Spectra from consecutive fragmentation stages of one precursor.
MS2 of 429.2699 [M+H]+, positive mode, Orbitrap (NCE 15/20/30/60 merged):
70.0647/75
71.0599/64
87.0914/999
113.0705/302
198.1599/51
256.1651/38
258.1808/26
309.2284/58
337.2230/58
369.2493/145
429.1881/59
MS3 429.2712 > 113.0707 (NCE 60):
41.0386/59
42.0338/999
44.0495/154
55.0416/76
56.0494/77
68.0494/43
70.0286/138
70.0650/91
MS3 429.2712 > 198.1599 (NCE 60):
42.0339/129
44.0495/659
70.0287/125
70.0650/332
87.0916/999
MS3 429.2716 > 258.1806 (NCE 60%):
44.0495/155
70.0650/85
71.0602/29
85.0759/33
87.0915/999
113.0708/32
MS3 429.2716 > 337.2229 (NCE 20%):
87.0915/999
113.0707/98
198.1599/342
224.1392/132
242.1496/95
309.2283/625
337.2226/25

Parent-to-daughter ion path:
C20H37N4O6+ -(C15H28N2O5)-> C5H9N2O+
C20H37N4O6+ -(C10H17NO5)-> C10H20N3O+
C20H37N4O6+ -(C8H13NO3)-> C12H24N3O3+
C20H37N4O6+ -(C3H8O3)-> C17H29N4O3+
Formula	C20H36N4O6
Smiles	CCC(C)C(NC(=O)N1CCN(C(=O)NC(C(=O)OC)C(C)CC)CC1)C(=O)OC
